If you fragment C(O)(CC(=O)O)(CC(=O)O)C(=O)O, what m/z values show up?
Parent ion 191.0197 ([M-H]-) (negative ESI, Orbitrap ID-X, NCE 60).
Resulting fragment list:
41.0028	39	C2HO-
43.0184	19	C2H3O-
44.9977	22	CHO2-
57.0340	90	C3H5O-
67.0183	33	C4H3O-
85.0288	34	C4H5O2-
87.0081	100	C3H3O3-
111.0081	51	C5H3O3-
